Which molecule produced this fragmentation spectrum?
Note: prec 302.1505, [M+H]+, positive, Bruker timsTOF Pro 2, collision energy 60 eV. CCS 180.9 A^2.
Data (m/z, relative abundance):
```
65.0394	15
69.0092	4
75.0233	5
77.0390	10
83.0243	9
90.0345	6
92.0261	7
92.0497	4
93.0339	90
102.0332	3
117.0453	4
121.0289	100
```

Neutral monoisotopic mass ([M+H]+): 302.1505 - 1.0073 = 301.1432 Da
Got 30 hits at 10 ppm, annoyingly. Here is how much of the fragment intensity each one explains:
C9H19N9OS -0.3 ppm, 100%
C16H19N3O3 +1.9 ppm, 100%
C10H20N7O2P +5.4 ppm, 100%
C9H16FN9O2 +7.1 ppm, 100%
Fragment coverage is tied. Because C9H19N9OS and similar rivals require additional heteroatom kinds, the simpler C16H19N3O3 is chosen (+1.9 ppm; RDBE 9).
Product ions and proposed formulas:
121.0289 C7H5O2+, loss of C9H15N3O
93.0339 C6H5O+, loss of C10H15N3O2
83.0243 C3H3N2O+, loss of C13H17NO2
77.0390 C6H5+, loss of C10H15N3O3; phenyl
65.0394 C5H5+, loss of C11H15N3O3
These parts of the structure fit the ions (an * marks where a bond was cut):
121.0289 *Oc1ccc(C(*)=O)cc1
93.0339 *Oc1ccc(*)cc1
83.0243 *Cc1nc(*)no1
77.0390 *c1ccc(*)cc1
Assigned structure CC(C)c1noc(COc2ccc(C(=O)NC3CC3)cc2)n1; molecular formula C16H19N3O3.
